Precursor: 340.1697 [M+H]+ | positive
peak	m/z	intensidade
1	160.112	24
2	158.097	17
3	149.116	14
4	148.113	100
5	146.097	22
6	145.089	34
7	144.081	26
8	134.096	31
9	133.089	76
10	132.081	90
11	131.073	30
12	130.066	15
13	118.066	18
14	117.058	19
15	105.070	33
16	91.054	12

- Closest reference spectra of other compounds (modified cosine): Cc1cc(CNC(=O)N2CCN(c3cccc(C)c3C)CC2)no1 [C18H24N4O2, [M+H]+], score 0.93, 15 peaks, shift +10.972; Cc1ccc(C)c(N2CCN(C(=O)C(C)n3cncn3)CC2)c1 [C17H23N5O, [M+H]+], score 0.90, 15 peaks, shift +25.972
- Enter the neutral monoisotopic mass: 339.1617
- Which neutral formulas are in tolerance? C16H25N3O3S (+2.2 ppm), C12H24F2N5O2P (-3.4 ppm), C17H18FN7 (+4.9 ppm), C13H21N7O4 (-9.1 ppm), C21H25NOS (-9.6 ppm); 42 CHNOPSFCl formulas within 10 ppm
- State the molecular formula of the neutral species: C16H25N3O3S
- Assigned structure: CCS(=O)(=O)NCC(=O)N1CCN(c2cc(C)ccc2C)CC1
- Putative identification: N-{2-[4-(2,5-dimethylphenyl)piperazin-1-yl]-2-oxoethyl}ethane-1-sulfonamide
- Which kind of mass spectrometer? Bruker timsTOF Pro 2
- CE: 60 eV
- CCS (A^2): 175.9
